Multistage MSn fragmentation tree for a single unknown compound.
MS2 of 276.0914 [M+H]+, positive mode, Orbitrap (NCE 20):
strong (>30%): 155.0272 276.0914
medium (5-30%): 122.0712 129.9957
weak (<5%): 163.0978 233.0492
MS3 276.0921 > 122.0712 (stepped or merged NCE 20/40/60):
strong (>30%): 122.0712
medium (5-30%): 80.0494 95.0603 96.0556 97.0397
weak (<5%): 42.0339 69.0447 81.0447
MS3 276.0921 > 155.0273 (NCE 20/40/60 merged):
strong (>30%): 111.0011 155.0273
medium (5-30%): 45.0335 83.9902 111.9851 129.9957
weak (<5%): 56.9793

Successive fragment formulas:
C12H14N5OS+ -(C6H6N2OS)-> C6H8N3+
C12H14N5OS+ -(C6H7N3)-> C6H7N2OS+
1. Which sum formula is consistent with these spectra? C12H13N5OS
2. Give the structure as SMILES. O=C(c1cscn1)N1CCN(c2ncccn2)CC1
